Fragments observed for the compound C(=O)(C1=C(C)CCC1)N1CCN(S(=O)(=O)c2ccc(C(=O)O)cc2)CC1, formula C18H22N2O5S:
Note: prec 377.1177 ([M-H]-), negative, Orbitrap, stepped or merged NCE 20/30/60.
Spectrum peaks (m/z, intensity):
STRONG:
150.092 [C9H12NO-],225.070 [C10H13N2O2S-],333.127 [C17H21N2O3S-],377.117 [C18H21N2O5S-]
MEDIUM:
64.970 [HO2S-],123.081 [C8H11O-],141.001 [C6H5O2S-],156.012 [C6H6NO2S-]
